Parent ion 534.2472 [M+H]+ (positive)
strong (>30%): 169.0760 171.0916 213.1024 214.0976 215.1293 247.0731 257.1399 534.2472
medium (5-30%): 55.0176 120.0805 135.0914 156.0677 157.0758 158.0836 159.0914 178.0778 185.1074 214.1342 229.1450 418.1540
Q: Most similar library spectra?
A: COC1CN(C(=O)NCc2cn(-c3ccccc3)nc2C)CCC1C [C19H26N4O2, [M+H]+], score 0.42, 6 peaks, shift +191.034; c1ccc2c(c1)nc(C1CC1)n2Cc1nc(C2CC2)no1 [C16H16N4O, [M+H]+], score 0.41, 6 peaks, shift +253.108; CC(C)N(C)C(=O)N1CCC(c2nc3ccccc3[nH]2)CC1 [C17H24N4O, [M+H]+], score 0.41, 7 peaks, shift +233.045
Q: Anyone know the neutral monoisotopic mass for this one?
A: 533.2402
Q: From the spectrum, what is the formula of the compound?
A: C30H30F3N5O
Q: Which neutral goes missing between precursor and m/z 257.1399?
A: C16H14F3N
Q: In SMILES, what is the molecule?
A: CNC(=O)CCc1cc(-c2ccc(-c3ccc(C(F)(F)F)cc3)cc2)nn1-c1ccc(N2CCNCC2)cc1
Q: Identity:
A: ILK-IN-2
Q: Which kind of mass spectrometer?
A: Orbitrap ID-X
Q: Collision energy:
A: stepped or merged NCE 20/45/60
